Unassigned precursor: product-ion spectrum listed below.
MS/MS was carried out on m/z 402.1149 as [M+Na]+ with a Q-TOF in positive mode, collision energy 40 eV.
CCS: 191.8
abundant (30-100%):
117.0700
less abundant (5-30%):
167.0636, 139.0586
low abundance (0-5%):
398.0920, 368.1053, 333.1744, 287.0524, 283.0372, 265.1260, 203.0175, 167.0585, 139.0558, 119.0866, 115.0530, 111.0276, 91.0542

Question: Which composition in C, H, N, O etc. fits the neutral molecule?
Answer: C19H22FNO4S
Question: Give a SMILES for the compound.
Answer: COc1ccc(S(=O)(=O)N(CCO)C2CCc3ccccc32)c(C)c1F
